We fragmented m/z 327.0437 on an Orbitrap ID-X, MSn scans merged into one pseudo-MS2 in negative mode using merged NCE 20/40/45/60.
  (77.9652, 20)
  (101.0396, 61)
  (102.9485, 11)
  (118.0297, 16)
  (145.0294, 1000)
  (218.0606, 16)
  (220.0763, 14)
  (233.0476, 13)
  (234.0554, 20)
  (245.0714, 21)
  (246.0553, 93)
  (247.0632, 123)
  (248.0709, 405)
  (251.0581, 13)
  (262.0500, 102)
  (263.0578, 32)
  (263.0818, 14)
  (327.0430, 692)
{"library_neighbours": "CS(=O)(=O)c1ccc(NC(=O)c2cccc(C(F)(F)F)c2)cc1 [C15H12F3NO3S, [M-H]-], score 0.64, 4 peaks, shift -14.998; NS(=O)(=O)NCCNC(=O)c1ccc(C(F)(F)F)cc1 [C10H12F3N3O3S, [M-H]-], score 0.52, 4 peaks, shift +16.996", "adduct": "[M-H]-", "candidate_formulas": "C11H10ClF5N4 (-1.3 ppm), C17H13FN2S2 (+1.7 ppm), C16H12N2O4S (-2.4 ppm), C16H9F5O2 (-3.9 ppm), C15H10FN4O2P (-4.8 ppm); 53 CHNOPSFCl formulas within 5 ppm", "formula": "C16H12N2O4S", "fragments": "248.0709 C16H10NO2-; 247.0632 C16H9NO2-; 246.0553 C16H8NO2-", "groups": "ketone, aniline nitrogen, sulfonamide, benzene ring", "smiles": "NS(=O)(=O)c1ccc(NC2=CC(=O)c3ccccc3C2=O)cc1"}
